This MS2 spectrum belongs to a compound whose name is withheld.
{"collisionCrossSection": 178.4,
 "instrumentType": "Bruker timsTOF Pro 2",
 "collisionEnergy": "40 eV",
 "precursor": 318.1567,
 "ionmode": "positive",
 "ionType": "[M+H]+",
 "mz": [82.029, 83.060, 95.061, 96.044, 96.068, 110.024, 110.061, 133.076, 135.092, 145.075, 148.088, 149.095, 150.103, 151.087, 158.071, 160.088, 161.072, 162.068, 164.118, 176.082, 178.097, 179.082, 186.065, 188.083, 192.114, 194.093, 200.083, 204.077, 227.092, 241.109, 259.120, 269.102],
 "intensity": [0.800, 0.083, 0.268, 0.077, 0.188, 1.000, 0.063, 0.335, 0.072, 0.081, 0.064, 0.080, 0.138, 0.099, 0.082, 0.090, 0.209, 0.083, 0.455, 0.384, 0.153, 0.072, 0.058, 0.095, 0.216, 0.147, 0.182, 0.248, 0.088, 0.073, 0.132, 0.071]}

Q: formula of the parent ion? C15H20N5O3+. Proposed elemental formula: C15H19N5O3. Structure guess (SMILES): Cc1cc(C(=O)NC2CCC(=O)N(C)C2c2ccnn2C)on1. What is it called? 3-methyl-N-[(2R,3R)-1-methyl-2-(1-methyl-1H-pyrazol-5-yl)-6-oxopiperidin-3-yl]-1,2-oxazole-5-carboxamide.
